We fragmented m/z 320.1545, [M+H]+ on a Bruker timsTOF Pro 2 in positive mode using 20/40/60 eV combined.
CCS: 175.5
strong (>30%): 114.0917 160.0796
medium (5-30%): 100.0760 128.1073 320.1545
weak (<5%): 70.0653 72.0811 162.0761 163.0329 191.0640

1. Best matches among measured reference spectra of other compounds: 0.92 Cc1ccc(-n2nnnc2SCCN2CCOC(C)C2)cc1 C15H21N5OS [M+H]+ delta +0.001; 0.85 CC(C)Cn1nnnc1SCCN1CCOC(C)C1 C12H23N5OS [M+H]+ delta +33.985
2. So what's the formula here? C15H21N5OS
3. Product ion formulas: 160.0796 C7H14NOS+; 128.1073 C7H14NO+; 114.0917 C6H12NO+; 100.0760 C5H10NO+
4. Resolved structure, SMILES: Cc1cccc(-n2nnnc2SCCN2CCOCC2C)c1
5. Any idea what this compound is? 3-methyl-4-(2-{[1-(3-methylphenyl)-1H-1,2,3,4-tetrazol-5-yl]sulfanyl}ethyl)morpholine
